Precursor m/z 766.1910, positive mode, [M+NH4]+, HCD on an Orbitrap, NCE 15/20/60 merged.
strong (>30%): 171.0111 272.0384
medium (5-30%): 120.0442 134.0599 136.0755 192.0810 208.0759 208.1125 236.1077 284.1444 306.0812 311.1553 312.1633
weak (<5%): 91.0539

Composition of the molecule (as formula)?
C37H36N2O9S3
Major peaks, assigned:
272.0384 C14H10NO3S+; 208.1125 C15H14N+; 171.0111 C7H7O3S+; 91.0539 C7H7+
Which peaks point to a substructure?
91.0539 = benzyl/tropylium
Into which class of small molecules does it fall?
Benzene and substituted derivatives / Phenylmethylamines
What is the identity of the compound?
Brillant blue
Identify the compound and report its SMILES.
CCN(Cc1cccc(S(=O)(=O)[O-])c1)c1ccc(C(=C2C=CC(=[N+](CC)Cc3cccc(S(=O)(=O)O)c3)C=C2)c2ccccc2S(=O)(=O)O)cc1
